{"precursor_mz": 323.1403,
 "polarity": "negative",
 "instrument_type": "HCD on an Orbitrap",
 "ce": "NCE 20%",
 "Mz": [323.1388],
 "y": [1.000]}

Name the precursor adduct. [M-H]-
Deduce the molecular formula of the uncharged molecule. C19H20N2O3
Q: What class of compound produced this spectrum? Indoles and derivatives / Indolecarboxylic acids and derivatives
Please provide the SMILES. O=C(OC1CC2CC3CC(C1)N2CC3=O)c1c[nH]c2ccccc12
Best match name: dolasetron
